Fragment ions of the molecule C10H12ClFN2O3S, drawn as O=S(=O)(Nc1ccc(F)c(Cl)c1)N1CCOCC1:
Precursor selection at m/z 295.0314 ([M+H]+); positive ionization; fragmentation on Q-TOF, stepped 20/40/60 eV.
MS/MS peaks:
- Intense, above 30% of base peak: 145.0084, 144.0023 [C6H4ClFN+], 86.0603 [C4H8NO+], 116.9899
- Moderate, 5-30%: 109.0320, 231.0693, 196.1042, 90.9758, 150.0594
- Faint, below 5%: 147.0011, 151.0654
